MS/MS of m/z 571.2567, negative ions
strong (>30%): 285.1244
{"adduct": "[2M-H]-", "neutral_mass": "286.1317", "formula": "C16H18N2O3", "instrument": "Bruker timsTOF Pro 2", "collision_energy": "20 eV", "ccs": "241.1"}
